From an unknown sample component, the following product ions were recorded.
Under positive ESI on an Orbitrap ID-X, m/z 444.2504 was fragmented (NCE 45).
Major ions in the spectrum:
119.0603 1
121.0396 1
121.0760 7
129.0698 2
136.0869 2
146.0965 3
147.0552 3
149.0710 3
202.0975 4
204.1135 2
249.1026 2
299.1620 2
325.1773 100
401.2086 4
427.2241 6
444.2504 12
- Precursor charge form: [M+H]+
- From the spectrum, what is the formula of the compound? C25H29N7O
- Detected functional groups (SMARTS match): amide; secondary amine; aniline nitrogen; benzene ring; pyridine; piperazine; pyrimidine
- Proposed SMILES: O=C(c1ccnc(N2CCNC(c3ccccc3)C2)c1)N1CCCN(c2ncccn2)CC1
- What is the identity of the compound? 1-[2-(3-PHENYLPIPERAZIN-1-YL)PYRIDINE-4-CARBONYL]-4-(PYRIMIDIN-2-YL)-1,4-DIAZEPANE
